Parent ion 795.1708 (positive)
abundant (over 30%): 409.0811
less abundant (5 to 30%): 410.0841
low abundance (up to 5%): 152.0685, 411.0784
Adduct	[2M+Na]+
Formula	C17H17F3N2O3S
Groups	carboxylic acid; amide; benzene ring; pyrrolidine; thiazole; trifluoromethyl
Smiles	CC1(C(=O)O)CCN(C(=O)CCc2nc3cc(C(F)(F)F)ccc3s2)C1
Instrument	Bruker timsTOF Pro 2
Collision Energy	60 eV
Ccs	247.0
